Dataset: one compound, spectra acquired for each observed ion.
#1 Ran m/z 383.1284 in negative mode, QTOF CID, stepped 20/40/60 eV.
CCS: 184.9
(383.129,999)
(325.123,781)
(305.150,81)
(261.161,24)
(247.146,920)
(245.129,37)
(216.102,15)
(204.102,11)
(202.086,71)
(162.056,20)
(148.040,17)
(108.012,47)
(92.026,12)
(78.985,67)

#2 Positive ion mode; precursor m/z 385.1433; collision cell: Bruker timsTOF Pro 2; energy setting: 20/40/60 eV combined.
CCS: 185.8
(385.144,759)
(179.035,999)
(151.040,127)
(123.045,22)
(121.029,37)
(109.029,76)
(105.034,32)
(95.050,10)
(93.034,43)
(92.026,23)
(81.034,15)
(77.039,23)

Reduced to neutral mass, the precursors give 384.1357 from 383.1284 as [M-H]-; 384.1360 from 385.1433 as [M+H]+.
Formula	C17H24N2O6S
Fragments	from the [M+H]+ precursor, 179.035 C9H7O4+; 151.040 C8H7O3+; 121.029 C7H5O2+; 105.034 C7H5O+; 93.034 C6H5O+
Smiles	C(C1CCCN(C(=O)c2cccc(OCC(=O)O)c2)C1)N(C)S(C)(=O)=O
